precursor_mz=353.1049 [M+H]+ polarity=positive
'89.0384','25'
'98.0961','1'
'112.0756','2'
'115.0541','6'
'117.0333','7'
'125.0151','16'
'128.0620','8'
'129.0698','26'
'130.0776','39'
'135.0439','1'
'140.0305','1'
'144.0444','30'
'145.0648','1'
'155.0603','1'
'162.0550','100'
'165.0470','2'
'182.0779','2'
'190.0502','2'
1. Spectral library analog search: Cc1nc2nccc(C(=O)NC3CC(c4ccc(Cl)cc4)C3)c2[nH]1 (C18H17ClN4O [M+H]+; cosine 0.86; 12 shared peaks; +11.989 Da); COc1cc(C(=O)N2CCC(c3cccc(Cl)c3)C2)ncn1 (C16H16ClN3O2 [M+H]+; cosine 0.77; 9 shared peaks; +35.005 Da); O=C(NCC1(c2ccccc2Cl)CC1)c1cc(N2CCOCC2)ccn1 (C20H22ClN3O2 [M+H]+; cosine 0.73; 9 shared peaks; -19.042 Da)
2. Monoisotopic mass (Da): 352.0979
3. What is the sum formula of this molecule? C20H17ClN2O2
4. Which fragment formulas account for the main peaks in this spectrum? 144.0444 C9H6NO+, 130.0776 C10H10+, 129.0698 C10H9+, 128.0620 C10H8+, 125.0151 C7H6Cl+, 115.0541 C9H7+, 89.0384 C7H5+
5. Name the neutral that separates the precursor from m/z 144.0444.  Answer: C11H12ClNO
6. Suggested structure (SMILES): O=C(NC1CC(c2cccc(Cl)c2)C1)c1cc2ccccc2c(=O)[nH]1
7. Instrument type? Orbitrap ID-X
8. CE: NCE 60
